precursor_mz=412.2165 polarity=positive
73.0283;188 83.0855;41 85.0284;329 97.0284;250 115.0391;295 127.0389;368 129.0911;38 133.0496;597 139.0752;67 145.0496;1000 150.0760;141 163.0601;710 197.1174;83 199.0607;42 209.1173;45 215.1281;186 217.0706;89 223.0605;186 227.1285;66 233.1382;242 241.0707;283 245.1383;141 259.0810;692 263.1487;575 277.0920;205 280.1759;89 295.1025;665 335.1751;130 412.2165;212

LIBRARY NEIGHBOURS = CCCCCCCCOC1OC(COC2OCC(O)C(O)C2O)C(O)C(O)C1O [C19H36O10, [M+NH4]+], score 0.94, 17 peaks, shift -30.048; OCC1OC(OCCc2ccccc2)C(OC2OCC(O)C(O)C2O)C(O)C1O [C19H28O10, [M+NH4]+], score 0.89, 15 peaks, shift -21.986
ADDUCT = [M+NH4]+
CANDIDATE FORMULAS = C23H32Cl2O (-0.9 ppm), C18H29ClF2N2O3 (-2.0 ppm), C17H30O10 (-3.1 ppm), C13H26N6O8 (+3.7 ppm); 52 CHNOPSFCl formulas within 5 ppm
FORMULA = C17H30O10
FRAGMENTS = 259.0810 C11H15O7+, 163.0601 C6H11O5+, 145.0496 C6H9O4+
GROUPS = alcohol, glycoside
SMILES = CCC=CCCOC1OC(COC2OCC(O)C(O)C2O)C(O)C(O)C1O
NAME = (Z)-3-Hexenylvicianoside
INSTRUMENT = Orbitrap ID-X
COLLISION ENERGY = NCE 15%
